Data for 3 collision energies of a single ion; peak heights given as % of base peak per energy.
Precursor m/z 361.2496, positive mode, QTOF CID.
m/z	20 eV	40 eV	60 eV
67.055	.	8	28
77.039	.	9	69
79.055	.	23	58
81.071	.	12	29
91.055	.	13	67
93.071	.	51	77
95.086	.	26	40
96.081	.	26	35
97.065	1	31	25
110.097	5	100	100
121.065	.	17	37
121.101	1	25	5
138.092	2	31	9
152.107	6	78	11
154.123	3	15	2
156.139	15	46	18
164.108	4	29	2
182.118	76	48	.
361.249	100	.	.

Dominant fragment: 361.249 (C21H33N2O3+) at low energy, 110.097 (C7H12N+) at high energy.
- What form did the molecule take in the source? [M+H]+
- Which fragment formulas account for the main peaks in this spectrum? 182.118 C10H16NO2+, 164.108 C10H14NO+, 156.139 C9H18NO+, 154.123 C9H16NO+, 152.107 C9H14NO+, 138.092 C8H12NO+, 121.101 C9H13+, 121.065 C8H9O+
- Proposed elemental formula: C21H32N2O3
- SMILES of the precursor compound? CCCOc1cccc(CCNC(=O)N2CCCC3(CCOCC3)C2)c1
